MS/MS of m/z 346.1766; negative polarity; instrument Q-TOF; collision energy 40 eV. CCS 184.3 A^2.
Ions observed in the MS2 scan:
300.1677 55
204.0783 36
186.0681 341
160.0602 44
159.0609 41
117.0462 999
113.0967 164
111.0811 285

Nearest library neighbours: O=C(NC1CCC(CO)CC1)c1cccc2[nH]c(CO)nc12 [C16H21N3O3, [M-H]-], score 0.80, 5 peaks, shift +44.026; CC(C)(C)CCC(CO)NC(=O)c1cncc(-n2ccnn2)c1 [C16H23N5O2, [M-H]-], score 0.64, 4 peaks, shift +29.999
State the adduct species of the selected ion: [M+HCOO]-
Candidate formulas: C12H24ClN7 (+0.7 ppm), C17H23N3O2 (-2.1 ppm), C8H25FN7O2P (-2.5 ppm), C10H20FN9O (+3.0 ppm), C9H24FN5O5 (+7.5 ppm); 16 CHNOPSFCl formulas within 10 ppm
What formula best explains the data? C17H23N3O2
Formula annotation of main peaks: 300.1677 C17H22N3O2-; 117.0462 C7H5N2-; 113.0967 C7H13O-; 111.0811 C7H11O-
How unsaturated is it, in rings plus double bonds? 8
Identify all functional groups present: amide; pyridine; imidazole
2D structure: O=C(NCCOC1CCCCCC1)c1ccc2nccn2c1
